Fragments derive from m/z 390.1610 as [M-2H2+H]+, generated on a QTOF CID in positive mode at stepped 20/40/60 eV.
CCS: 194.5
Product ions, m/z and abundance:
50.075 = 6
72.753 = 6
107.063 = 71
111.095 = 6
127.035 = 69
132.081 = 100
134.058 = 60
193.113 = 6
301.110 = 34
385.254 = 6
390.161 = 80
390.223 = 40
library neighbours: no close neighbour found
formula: C20H25F2N3O3
fragments: 134.058 C8H8NO+; 132.081 C9H10N+; 127.035 C7H5F2+
rdbe: 9
smiles: CC(=O)NCC12CC(C(=O)NCc3cc(F)cc(F)c3)(C1)C1(CCNCC1)O2
